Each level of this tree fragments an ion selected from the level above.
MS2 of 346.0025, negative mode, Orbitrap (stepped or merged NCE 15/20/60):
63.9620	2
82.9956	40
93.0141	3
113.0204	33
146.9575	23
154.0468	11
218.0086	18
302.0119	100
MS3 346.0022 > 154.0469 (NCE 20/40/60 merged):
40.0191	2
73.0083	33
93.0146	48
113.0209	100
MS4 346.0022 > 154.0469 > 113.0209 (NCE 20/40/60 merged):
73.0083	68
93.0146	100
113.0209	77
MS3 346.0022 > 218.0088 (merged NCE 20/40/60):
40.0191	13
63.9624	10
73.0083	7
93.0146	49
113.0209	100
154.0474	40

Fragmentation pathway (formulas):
C13H10F2NO4S2- -(C5H4O4S2)-> C8H6F2N- -(C2H3N)-> C6H3F2-
C13H10F2NO4S2- -(C5H4O2S)-> C8H6F2NO2S-
1. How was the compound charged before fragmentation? [M-H]-
2. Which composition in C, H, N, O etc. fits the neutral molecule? C13H11F2NO4S2
3. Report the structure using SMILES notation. CC(NS(=O)(=O)c1ccsc1C(=O)O)c1ccc(F)c(F)c1
